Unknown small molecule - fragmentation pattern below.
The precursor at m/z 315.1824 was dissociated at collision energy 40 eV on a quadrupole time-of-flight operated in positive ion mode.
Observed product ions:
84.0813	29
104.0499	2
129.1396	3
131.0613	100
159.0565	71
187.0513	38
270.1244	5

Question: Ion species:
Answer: [M+H]+
Question: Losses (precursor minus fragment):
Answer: C2H7N (dimethylamine or ethylamine) to 270.1244
Question: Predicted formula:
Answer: C17H22N4O2
Question: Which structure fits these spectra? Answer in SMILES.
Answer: CN(C)C1CCCN(C(=O)Cn2c(=O)cnc3ccccc32)C1
